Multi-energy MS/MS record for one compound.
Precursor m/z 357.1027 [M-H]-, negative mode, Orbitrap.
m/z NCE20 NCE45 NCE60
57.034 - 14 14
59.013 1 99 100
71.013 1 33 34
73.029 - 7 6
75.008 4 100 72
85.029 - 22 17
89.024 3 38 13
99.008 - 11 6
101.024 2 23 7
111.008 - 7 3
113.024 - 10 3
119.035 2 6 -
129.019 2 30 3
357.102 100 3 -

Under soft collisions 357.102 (C12H21O12-) leads; under hard collisions 59.013 (C2H3O2-) leads.
FRAGMENTS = 129.019 C5H5O4-; 113.024 C5H5O3-; 101.024 C4H5O3-; 99.008 C4H3O3-; 89.024 C3H5O3-; 85.029 C4H5O2-; 75.008 C2H3O3-; 71.013 C3H3O2-
FORMULA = C12H22O12
NAME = Lactobionic acid
SMILES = O=C(O)C(O)C(O)C(OC1OC(CO)C(O)C(O)C1O)C(O)CO
